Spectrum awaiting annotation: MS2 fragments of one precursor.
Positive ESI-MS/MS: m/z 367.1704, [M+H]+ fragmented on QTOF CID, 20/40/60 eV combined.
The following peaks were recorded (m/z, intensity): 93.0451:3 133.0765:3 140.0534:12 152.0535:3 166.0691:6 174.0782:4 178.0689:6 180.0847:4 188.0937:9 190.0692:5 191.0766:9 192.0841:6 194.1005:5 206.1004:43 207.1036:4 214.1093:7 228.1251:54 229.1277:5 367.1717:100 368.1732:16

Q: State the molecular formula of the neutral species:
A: C19H22N6S
Q: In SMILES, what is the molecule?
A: c1cnn(-c2cncc(N3CCCC(c4nc5c(s4)CCCC5)C3)n2)c1
